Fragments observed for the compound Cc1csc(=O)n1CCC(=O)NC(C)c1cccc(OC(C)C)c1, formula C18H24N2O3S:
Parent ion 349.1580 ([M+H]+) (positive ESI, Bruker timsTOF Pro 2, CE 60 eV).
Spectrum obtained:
Big peaks | 77.039 91.054 93.070 103.055 116.017 121.065
Mid-size peaks | 100.022
Small peaks | 128.017
Ion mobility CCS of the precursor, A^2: 192.1
